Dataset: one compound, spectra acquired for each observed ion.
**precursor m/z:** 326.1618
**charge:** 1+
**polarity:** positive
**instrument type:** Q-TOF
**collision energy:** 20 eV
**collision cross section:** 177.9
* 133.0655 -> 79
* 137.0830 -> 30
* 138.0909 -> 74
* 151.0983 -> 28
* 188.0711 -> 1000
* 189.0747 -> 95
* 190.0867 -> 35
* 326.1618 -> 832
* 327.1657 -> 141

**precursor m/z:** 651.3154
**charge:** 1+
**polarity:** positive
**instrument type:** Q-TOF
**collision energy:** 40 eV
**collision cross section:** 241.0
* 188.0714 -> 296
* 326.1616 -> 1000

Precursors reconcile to 325.1545 from 326.1618 as [M+H]+; 325.1541 from 651.3154 as [2M+H]+.
Q: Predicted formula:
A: C17H19N5O2
Q: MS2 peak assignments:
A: from the [2M+H]+ precursor, 326.1616 C17H20N5O2+, 188.0714 C11H10NO2+
Q: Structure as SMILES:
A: COc1ccc(-c2cnc(CN3CCn4c(C)nnc4C3)o2)cc1
